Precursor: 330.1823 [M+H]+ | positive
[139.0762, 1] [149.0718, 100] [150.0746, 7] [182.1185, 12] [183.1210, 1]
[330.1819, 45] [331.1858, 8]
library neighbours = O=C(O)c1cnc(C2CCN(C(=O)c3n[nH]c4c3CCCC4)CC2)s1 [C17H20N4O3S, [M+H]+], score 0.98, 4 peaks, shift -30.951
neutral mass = 329.1739
formula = C18H23N3O3
fragments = 182.1185 C10H16NO2+, 149.0718 C8H9N2O+
smiles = O=C(Nc1ccc(C)nc1C)N1CCOCC1c1ccc(CC)o1
instrument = Bruker timsTOF Pro 2
collision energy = 20 eV
ccs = 182.2
